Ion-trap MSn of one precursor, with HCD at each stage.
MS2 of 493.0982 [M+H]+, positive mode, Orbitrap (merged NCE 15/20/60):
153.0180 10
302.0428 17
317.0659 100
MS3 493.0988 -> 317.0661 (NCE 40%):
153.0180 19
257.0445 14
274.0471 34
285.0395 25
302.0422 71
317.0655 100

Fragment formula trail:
C22H21O13+ -(C6H8O6)-> C16H13O7+
FORMULA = C22H20O13
CLASS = Phenylpropanoids and polyketides > Flavonoids > Flavonoid glycosides
NAME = Isorhamnetin 3-glucuronide
SMILES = COc1cc(-c2oc3cc(O)cc(O)c3c(=O)c2OC2OC(C(=O)O)C(O)C(O)C2O)ccc1O
